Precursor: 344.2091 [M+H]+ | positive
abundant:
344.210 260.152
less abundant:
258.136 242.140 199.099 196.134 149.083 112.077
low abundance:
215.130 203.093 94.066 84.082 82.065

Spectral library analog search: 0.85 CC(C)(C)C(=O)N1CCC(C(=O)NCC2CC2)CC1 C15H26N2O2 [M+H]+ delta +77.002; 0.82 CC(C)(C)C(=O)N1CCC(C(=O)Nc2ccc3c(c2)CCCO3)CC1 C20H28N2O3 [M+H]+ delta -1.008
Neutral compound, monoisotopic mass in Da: 343.2008
Formula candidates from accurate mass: C16H30N3O3P (-1.9 ppm), C18H25N5O2 (+2.9 ppm), C12H27F2N5O4 (-3.8 ppm), C10H29N7O4S (+4.8 ppm), C23H25N3 (-8.8 ppm); 27 CHNOPSFCl formulas within 10 ppm
What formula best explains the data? C18H25N5O2
Determine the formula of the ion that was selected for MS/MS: C18H26N5O2+
What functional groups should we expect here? amide; pyridine; piperidine; pyrazole
Translate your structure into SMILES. C1CC(C(=O)Nc2cnc3[nH]nc(C)c3c2)CCN1C(=O)C(C)(C)C
MS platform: Bruker timsTOF Pro 2
Which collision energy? 20/40/60 eV combined
Collision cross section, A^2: 188.9
